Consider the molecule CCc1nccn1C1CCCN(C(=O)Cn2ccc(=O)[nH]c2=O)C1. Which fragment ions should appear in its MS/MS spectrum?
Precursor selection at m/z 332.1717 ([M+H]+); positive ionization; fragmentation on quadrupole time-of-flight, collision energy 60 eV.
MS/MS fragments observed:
30-100%: 82.0290 [C4H4NO+], 84.0810 [C5H10N+]. 5-30%: 97.0763 [C5H9N2+], 125.0350 [C5H5N2O2+].
